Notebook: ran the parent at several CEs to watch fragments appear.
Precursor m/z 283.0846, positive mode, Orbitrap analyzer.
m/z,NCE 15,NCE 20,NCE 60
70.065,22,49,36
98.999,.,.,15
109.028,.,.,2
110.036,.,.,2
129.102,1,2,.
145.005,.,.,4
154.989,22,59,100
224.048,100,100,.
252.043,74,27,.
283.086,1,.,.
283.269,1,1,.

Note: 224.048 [C11H11ClNO2+] is the top peak at low CE, replaced by 154.989 [C7H4ClO2+] once the energy is high.
Adduct	[M+H]+
Formula	C13H15ClN2O3
Smiles	CNC(=O)C1CCCN1C(=O)c1ccc(O)c(Cl)c1
